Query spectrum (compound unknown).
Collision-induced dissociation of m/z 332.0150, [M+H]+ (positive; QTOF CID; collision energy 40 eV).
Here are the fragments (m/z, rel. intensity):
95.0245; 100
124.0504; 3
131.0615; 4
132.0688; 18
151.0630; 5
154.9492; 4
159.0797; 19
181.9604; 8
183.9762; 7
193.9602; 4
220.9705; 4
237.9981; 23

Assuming [M+H]+, subtracting the adduct gives 332.0150 - 1.0073 = 331.0077 Da for the neutral.
The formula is C13H10BrN5O (+2.6 ppm, RDBE 11).
Breaking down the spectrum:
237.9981 C9H9BrN3+, loss of C4H2N2O
220.9705 C9H6BrN2+, loss of C4H5N3O
154.9492 C6H4Br+, loss of C7H7N5O
95.0245 C4H3N2O+, loss of C9H8BrN3
Substructure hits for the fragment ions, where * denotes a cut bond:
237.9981 *Nc1cnn(-c2ccccc2Br)c1
220.9705 *c1cnn(-c2ccccc2Br)c1
154.9492 *c1ccccc1Br
95.0245 *C(=O)c1cc[nH]n1
We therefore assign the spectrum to O=C(Nc1cnn(-c2ccccc2Br)c1)c1cc[nH]n1, a compound of formula C13H10BrN5O.
